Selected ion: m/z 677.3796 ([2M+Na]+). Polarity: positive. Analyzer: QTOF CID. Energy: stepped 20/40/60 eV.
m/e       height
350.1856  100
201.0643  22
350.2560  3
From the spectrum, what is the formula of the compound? C19H25N3O2. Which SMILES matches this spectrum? CCN(Cc1cccc(C)c1)C(=O)c1c(C)nc(C(C)C)[nH]c1=O.
